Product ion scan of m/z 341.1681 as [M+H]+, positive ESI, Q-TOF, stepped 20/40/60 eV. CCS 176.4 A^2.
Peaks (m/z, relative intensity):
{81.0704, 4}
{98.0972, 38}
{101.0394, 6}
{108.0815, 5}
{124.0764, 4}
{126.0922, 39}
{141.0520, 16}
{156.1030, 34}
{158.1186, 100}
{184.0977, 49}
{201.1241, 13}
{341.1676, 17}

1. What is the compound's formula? C17H22F2N2O3
2. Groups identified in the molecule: ester, methoxy, urea, benzene ring, piperidine, aryl fluoride
3. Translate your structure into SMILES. COC(=O)C1CCN(C(=O)NC(C)c2cccc(F)c2F)CC1C
